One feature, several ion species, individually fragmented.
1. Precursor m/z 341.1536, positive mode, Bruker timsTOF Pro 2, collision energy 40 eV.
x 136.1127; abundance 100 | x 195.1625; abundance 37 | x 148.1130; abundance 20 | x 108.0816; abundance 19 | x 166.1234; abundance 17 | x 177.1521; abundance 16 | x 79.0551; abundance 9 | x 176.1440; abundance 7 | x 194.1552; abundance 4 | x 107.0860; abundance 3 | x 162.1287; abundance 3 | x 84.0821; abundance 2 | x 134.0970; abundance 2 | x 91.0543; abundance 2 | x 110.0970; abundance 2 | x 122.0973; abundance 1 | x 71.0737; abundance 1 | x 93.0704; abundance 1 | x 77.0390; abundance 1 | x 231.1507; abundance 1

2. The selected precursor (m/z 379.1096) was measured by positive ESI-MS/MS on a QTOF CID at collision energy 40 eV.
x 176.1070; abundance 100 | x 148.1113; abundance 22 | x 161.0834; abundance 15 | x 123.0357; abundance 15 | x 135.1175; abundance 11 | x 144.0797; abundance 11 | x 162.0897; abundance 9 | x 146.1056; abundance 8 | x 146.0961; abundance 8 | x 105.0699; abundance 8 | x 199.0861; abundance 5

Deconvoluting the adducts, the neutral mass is 340.1463 from 341.1536 as [M+H]+, 340.1464 from 379.1096 as [M+K]+.
Formula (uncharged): C16H24N2O4S. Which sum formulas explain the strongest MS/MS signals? from the [M+K]+ precursor, 176.1070 C11H14NO+; 148.1113 C10H14N+; 146.0961 C10H12N+; 135.1175 C10H15+; 123.0357 C3H9NO2S+. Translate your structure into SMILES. CC1(C)CN(S(=O)(=O)Cc2ccon2)CC2(CC3CCC2C3)O1. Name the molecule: (1S,2R,4R)-6',6'-dimethyl-4'-[(1,2-oxazol-3-yl)methanesulfonyl]spiro[bicyclo[2.2.1]heptane-2,2'-morpholine].
